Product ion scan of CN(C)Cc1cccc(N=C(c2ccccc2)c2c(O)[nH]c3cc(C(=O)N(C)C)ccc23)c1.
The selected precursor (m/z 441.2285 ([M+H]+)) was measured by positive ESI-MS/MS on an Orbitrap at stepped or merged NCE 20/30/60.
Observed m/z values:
strong (>30%): 72.0442
medium (5-30%): 396.1725 441.2305 323.1196
weak (<5%): 351.1150 295.1244 324.1259 247.0874 194.0972
